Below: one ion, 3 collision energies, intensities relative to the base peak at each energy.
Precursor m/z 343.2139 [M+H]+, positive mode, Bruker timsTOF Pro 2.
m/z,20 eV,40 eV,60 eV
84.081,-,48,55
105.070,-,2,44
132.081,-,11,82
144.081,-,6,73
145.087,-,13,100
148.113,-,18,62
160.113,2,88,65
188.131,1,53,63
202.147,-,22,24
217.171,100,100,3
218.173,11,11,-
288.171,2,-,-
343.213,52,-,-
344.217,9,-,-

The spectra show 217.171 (C14H21N2+) as the strongest signal at low energy, with 145.087 (C10H11N+) taking its place at high energy.
fragments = 217.171 C14H21N2+; 202.147 C13H18N2+; 188.131 C12H16N2+; 160.113 C11H14N+; 148.113 C10H14N+; 145.087 C10H11N+; 144.081 C10H10N+; 132.081 C9H10N+
formula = C19H26N4O2
smiles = Cc1ccc(C)c(N2CCN(C(C)C(=O)Nc3cc(C)no3)CC2)c1
